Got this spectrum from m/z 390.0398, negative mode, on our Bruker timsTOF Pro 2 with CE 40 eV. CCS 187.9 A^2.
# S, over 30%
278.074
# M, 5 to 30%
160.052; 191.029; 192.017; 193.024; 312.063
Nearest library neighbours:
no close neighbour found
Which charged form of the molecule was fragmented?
[M-H]-
What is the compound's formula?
C17H14FN3O3S2
Major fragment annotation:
312.063 C16H11FN3OS-, 193.024 C9H6FN2S-
From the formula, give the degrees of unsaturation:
12
Groups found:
amide, aniline nitrogen, sulfonamide, benzene ring, thiazole, aryl fluoride
Which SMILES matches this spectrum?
CS(=O)(=O)Nc1ccccc1C(=O)Nc1nc(-c2cccc(F)c2)cs1
